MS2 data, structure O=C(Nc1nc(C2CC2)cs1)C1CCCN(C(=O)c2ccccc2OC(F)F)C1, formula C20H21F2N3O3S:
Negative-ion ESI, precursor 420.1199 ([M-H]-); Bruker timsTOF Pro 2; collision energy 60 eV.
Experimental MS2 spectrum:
93.035 816 C6H5O-
98.061 534 C5H8NO-
105.046 295 C6H5N2-
118.030 999 C7H4NO-
136.041 548 C7H6NO2-
139.034 750 C6H7N2S-
152.084 541
162.057 214 C9H8NO2-
204.103 916 C12H14NO2-
218.084 218
250.103 539
322.102 598 C18H16N3OS-
Ion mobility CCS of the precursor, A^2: 195.2
